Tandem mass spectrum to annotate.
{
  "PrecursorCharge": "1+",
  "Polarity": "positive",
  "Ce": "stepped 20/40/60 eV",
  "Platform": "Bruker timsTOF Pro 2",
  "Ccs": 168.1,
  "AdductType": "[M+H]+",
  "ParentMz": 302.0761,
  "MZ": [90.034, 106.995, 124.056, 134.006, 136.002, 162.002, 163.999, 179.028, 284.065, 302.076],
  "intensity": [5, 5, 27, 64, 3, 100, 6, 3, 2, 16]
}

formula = C15H12FN3OS
smiles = c1(F)cccnc1C(C)NC(=O)c1ccc2ncsc2c1
